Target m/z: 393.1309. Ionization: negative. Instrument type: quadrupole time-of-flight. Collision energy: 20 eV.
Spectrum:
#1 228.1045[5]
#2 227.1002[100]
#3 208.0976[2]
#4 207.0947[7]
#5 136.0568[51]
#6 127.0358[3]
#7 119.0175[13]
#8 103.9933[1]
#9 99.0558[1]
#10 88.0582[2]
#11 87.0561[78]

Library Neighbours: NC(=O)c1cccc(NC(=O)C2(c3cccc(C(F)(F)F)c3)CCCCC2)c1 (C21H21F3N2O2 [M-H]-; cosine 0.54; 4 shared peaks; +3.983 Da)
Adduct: [M+HCOO]-
Neutral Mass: 348.1319
Formula: C15H22F2N2O3S
Precursor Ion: C16H23F2N2O5S-
Fragments: 227.1002 C11H13F2N2O-, 136.0568 C8H7FN-, 87.0561 C3H7N2O-
Smiles: CCN(C(=O)NCCc1cccc(F)c1F)C(C)CS(C)(=O)=O
Name: 1-[2-(2,3-difluorophenyl)ethyl]-3-ethyl-3-(1-methanesulfonylpropan-2-yl)urea
